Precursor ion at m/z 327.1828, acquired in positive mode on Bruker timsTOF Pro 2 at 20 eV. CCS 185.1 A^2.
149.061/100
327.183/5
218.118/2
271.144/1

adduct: [M+H]+
formula: C18H22N4O2
smiles: c1cc2c(cc1CN1CCC(n3cc(C4CC4)nn3)C1)OCCO2
